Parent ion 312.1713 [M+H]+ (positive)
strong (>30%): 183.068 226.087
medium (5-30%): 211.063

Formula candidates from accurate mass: C10H23ClFN7O (+1.2 ppm), C18H21N3O2 (+2.1 ppm), C16H20F3N3 (+9.9 ppm); 26 CHNOPSFCl formulas within 10 ppm. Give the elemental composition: C18H21N3O2. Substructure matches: amide, methoxy, primary amine, aniline nitrogen, benzene ring, pyrrolidine. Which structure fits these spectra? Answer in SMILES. COc1cccc(Nc2ccccc2C(=O)N2CCC(N)C2)c1. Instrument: Bruker timsTOF Pro 2. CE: 40 eV. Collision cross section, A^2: 170.9.
